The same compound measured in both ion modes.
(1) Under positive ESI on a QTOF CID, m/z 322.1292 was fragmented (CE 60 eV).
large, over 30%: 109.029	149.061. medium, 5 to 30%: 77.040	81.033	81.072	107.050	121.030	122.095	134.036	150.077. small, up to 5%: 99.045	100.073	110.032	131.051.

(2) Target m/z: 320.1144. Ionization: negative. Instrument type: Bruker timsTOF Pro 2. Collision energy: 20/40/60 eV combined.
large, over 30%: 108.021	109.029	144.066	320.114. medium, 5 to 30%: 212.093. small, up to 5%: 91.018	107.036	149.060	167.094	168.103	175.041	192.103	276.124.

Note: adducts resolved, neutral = 321.1219 from 322.1292 as [M+H]+; 321.1217 from 320.1144 as [M-H]-.
{"formula": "C16H19NO6", "fragments": "from the [M-H]- precursor, 212.093 C10H14NO4-, 168.103 C9H14NO2-, 144.066 C6H10NO3-, 109.029 C6H5O2-, 108.021 C6H4O2-", "smiles": "CC1Oc2ccccc2OC1C(=O)NC1(C(=O)O)CCOCC1"}
